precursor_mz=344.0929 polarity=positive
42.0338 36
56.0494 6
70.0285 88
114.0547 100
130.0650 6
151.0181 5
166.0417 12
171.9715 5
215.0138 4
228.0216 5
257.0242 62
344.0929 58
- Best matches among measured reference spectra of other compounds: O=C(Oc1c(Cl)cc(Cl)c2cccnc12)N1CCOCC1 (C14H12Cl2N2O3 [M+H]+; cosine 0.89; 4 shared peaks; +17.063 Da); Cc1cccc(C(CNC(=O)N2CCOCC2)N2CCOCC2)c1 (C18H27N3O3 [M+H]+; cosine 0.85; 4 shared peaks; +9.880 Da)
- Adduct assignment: [M+H]+
- Which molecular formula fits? C15H19Cl2N3O2
- What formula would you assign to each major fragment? 257.0242 C11H11Cl2N2O+, 166.0417 C9H9ClN+, 114.0547 C5H8NO2+, 70.0285 C3H4NO+, 42.0338 C2H4N+
- Canonical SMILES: O=C(N1CCOCC1)N1CCN(c2ccc(Cl)c(Cl)c2)CC1
- MS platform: Orbitrap ID-X, MSn scans merged into one pseudo-MS2
- CE: NCE 20/30/40/60 merged
